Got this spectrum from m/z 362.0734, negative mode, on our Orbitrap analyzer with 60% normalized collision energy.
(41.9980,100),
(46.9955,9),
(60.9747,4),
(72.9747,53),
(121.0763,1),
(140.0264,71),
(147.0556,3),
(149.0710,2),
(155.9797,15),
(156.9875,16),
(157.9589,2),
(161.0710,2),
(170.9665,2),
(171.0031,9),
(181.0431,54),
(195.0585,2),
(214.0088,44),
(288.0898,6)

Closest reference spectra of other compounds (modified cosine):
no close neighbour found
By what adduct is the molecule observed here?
[M-H]-
Give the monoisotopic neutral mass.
363.0808
Give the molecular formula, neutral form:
C17H18ClN3O2S
What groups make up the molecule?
amide; thioether; benzene ring; pyrimidine; aryl chloride
Can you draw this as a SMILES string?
C(Sc1nc(=O)[nH]c2c1CCCC2)C(=O)Nc1cccc(Cl)c1C
